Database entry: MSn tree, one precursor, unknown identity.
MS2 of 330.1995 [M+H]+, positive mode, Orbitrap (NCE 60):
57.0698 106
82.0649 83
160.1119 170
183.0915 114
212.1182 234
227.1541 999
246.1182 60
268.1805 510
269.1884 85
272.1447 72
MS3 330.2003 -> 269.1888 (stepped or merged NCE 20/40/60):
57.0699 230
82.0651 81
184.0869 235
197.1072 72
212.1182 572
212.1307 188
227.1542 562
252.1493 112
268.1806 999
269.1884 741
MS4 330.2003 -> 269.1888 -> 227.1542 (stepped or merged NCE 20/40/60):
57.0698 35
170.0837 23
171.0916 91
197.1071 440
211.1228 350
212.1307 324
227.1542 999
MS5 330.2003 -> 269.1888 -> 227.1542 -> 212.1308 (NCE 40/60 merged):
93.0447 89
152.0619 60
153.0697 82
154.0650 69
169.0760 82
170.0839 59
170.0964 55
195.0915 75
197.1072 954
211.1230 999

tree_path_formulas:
C19H28N3S+ -(C2H5S)-> C17H23N3+ -(C2H4N)-> C15H19N2+ -(CH3)-> C14H16N2+
1. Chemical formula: C19H27N3S
2. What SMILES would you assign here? CCSC1=NC2(CCNCC2)N=C1c1ccc(C(C)(C)C)cc1
